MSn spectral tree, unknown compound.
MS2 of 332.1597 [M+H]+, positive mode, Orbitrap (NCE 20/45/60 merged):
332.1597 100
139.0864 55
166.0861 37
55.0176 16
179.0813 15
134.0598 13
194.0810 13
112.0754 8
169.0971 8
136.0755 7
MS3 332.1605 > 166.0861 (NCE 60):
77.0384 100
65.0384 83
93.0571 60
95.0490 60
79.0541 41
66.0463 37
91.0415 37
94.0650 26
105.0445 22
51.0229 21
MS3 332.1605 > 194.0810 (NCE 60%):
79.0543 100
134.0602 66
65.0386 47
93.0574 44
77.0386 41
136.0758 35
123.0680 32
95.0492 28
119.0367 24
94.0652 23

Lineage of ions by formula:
C17H22N3O4+ -(C8H10N2O2)-> C9H12NO2+
C17H22N3O4+ -(C7H10N2O)-> C10H12NO3+
Q: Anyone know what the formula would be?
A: C17H21N3O4
Q: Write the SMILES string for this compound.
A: COc1cc(NC(=O)Cn2cnc(C(C)C)cc2=O)cc(OC)c1
